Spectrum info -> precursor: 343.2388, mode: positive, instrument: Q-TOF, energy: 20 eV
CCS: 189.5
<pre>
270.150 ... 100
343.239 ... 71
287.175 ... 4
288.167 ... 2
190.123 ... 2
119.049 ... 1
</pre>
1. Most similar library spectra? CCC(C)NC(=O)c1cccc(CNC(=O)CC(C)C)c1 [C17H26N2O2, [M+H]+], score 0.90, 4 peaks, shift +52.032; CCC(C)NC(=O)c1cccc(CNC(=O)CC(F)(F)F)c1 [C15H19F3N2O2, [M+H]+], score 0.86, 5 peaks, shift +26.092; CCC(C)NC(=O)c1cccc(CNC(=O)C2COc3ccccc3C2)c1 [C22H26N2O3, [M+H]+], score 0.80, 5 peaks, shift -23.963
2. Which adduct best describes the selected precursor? [M+H]+
3. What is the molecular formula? C21H30N2O2
4. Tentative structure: CCC(C)NC(=O)c1cccc(CNC(=O)CC2CC3CCC2C3)c1
